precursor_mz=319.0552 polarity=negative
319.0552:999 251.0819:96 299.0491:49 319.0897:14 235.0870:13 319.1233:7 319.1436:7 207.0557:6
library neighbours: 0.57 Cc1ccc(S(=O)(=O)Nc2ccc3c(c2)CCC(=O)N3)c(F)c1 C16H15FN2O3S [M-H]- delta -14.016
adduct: [M-H]-
formula: C15H13FN2O3S
smiles: O=C1CCc2cc(S(=O)(=O)Nc3ccccc3)c(F)cc2N1
instrument: Orbitrap ID-X
collision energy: NCE 20
